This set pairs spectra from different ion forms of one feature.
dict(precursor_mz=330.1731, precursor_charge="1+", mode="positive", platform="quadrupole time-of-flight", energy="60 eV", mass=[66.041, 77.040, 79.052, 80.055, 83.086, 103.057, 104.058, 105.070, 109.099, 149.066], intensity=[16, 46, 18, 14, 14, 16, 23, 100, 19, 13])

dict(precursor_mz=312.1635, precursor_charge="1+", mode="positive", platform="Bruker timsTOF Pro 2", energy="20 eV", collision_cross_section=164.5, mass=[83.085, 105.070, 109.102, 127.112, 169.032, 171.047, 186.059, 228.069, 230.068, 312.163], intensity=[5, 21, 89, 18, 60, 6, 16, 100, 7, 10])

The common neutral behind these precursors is 329.1658 from 330.1731 as [M+H]+; 329.1668 from 312.1635 as [M+H-H2O]+.
1. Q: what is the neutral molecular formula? C16H27NO4S
2. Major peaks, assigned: from the [M+H]+ precursor, 105.070 C8H9+; 83.086 C6H11+; 77.040 C6H5+
3. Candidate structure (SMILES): Cc1ccc(C)c(S(=O)(=O)NC(CO)CC(O)C(C)(C)C)c1
4. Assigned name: N-(1,4-dihydroxy-5,5-dimethylhexan-2-yl)-2,5-dimethylbenzene-1-sulfonamide
